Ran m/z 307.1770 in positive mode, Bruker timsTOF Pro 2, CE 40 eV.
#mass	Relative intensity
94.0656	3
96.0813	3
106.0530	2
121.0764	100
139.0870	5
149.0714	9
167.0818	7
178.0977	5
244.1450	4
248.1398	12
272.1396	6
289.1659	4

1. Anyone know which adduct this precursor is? [M+H]+
2. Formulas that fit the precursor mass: C15H22N4O3 (+1.7 ppm), C13H27N2O4P (-3.7 ppm), C10H23ClN8O (+4.5 ppm), C13H19FN8 (-6.4 ppm), C12H26N4O3S (-9.3 ppm); 15 CHNOPSFCl formulas within 10 ppm
3. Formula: C15H22N4O3
4. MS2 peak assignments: 272.1396 C15H18N3O2+, 248.1398 C13H18N3O2+, 244.1450 C14H18N3O+, 178.0977 C9H12N3O+, 167.0818 C8H11N2O2+, 149.0714 C8H9N2O+, 139.0870 C7H11N2O+, 121.0764 C7H9N2+
5. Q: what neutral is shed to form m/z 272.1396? H5NO
6. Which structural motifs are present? amide; alcohol; pyridine; piperidine
7. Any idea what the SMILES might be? N(C)(C)c1ccnc(C(=O)N2CCCC(O)(CC(N)=O)C2)c1
8. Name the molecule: 2-{1-[4-(dimethylamino)pyridine-2-carbonyl]-3-hydroxypiperidin-3-yl}acetamide
